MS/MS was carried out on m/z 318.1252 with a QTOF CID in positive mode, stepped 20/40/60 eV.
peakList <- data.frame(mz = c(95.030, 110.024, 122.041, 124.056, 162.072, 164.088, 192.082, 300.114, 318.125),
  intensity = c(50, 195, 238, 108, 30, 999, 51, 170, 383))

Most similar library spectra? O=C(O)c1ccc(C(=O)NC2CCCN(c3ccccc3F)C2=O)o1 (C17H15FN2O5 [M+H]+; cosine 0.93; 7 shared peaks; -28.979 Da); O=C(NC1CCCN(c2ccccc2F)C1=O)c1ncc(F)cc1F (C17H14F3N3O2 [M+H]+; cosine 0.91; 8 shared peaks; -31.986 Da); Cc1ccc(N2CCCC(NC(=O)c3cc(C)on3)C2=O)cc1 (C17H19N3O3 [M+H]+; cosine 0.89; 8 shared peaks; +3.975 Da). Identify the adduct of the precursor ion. [M+H]+. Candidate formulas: C16H16FN3O3 (+1.1 ppm), C10H22Cl2FN5O (-2.0 ppm), C16H16F5N (-7.5 ppm); 50 CHNOPSFCl formulas within 10 ppm. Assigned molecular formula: C16H16FN3O3. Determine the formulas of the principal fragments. 300.114 C16H15FN3O2+; 164.088 C10H11FN+; 122.041 C7H5FN+. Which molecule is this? N-[1-(2-fluorophenyl)-2-oxopiperidin-3-yl]-5-methyl-1,3-oxazole-4-carboxamide. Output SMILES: Cc1ocnc1C(=O)NC1CCCN(c2ccccc2F)C1=O.
